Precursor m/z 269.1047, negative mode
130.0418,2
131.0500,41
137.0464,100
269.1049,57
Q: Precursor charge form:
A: [M-H]-
Q: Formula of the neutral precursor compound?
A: C14H14N4O2
Q: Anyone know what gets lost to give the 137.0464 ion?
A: C9H8O
Q: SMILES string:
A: Cc1ccc2oc(C(=O)NCCc3nnc[nH]3)cc2c1
Q: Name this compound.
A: 5-methyl-N-[2-(4H-1,2,4-triazol-3-yl)ethyl]-1-benzofuran-2-carboxamide
Q: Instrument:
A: Bruker timsTOF Pro 2
Q: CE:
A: stepped 20/40/60 eV
Q: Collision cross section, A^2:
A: 169.2
